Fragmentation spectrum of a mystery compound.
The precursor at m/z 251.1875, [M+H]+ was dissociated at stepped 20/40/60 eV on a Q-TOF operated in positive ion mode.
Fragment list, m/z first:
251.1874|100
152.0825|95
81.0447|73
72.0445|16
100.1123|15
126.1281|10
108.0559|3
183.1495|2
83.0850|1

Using [M+H]+, the arithmetic 251.1875 - 1.0073 gives 250.1802 Da for M.
Q: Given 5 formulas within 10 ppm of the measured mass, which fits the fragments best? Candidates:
C10H23FN4O2 -1.1 ppm, 19%
C11H27N2O2P -3.2 ppm, 19%
C13H22N4O +3.4 ppm, 100%
C12H27ClN2O -3.9 ppm, 7%
C12H26O5 +8.8 ppm, 0%
The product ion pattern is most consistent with C13H22N4O (mass error +3.4 ppm, RDBE 5).
Interpreting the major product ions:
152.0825 C7H10N3O+, loss of C6H13N
126.1281 C8H16N+, loss of C5H7N3O
100.1123 C6H14N+, loss of C7H9N3O
81.0447 C4H5N2+, loss of C9H18N2O
72.0445 C3H6NO+, loss of C10H17N3
Substructure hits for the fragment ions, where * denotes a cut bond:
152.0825 *CCNC(=O)Cn1cccn1
126.1281 *CCN1CCCC(C)C1
100.1123 *N1CCCC(C)C1
81.0447 *Cn1cccn1
Here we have N-[2-(3-methylpiperidin-1-yl)ethyl]-2-(1H-pyrazol-1-yl)acetamide, C13H22N4O, whose SMILES is CC1CCCN(CCNC(=O)Cn2cccn2)C1.
